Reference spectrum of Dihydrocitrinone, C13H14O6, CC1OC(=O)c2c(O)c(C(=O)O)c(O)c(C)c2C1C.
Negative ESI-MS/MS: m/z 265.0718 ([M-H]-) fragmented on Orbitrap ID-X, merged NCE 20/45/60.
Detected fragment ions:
41.0031:72[C2HO-] 133.1022:28[C10H13-] 135.0452:36[C8H7O2-] 147.0452:100[C9H7O2-] 148.0530:40[C9H8O2-] 149.0608:39[C9H9O2-] 159.0451:27[C10H7O2-] 161.0608:33[C10H9O2-] 162.0686:40[C10H10O2-] 177.0556:31[C10H9O3-] 177.0918:345[C11H13O2-] 191.0347:42[C10H7O4-] 203.0346:40[C11H7O4-] 221.0812:501[C12H13O4-] 247.0602:141[C13H11O5-] 265.0705:999[C13H13O6-]
